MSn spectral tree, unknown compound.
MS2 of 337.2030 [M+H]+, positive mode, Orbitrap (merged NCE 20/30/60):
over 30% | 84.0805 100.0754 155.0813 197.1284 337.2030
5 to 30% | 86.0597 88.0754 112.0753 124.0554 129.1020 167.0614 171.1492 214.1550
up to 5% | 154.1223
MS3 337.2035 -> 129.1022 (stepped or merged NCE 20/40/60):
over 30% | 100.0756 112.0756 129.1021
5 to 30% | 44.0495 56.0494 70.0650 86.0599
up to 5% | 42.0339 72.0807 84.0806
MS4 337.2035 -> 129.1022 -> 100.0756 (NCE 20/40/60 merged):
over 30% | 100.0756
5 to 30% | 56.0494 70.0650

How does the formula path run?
C17H26FN4O2+ -(C11H13FN2O)-> C6H13N2O+ -(CH3N)-> C5H10NO+
1. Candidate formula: C17H25FN4O2
2. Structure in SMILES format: CC(NC(=O)N1CC(C)C(N2CCOCC2)C1)c1cncc(F)c1
